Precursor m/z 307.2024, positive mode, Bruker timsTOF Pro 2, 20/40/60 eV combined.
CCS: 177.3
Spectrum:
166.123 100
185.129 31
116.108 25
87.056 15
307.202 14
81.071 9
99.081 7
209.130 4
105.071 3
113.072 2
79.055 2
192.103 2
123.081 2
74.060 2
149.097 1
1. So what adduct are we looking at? [M+H]+
2. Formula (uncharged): C17H26N2O3
3. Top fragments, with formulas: 185.129 C9H17N2O2+, 166.123 C10H16NO+, 116.108 C6H14NO+, 87.056 C3H7N2O+, 81.071 C6H9+
4. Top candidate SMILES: O1CCC(NC(=O)NCCOc2c(C)cccc2C)CC1C
